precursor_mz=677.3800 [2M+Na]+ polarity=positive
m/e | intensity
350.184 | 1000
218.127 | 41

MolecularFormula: C19H25N3O2
Top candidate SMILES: CCC(CC)n1nc(C(=O)NC2CCOc3ccccc32)cc1C
Instrument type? Bruker timsTOF Pro 2
CE: 60 eV
CCS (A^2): 273.2
